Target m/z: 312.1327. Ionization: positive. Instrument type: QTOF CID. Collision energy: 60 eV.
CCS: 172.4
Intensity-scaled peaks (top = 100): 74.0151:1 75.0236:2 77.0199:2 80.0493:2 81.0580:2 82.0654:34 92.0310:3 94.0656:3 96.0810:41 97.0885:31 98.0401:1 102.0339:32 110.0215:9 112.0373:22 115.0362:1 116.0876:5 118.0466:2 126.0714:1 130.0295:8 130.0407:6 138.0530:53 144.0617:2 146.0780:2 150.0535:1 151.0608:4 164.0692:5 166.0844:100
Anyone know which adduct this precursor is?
[M+H]+
Peak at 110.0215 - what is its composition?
C3H3F3N+
Name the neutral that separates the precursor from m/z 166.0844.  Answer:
C8H6N2O
Deduce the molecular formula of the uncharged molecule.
C15H16F3N3O
functional_groups:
amide; tertiary amine; nitrile; benzene ring; piperidine; trifluoromethyl
Can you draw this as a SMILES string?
CN1CC(NC(=O)c2cccc(C#N)c2)CCC1C(F)(F)F
Any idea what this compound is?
3-cyano-N-[1-methyl-6-(trifluoromethyl)piperidin-3-yl]benzamide
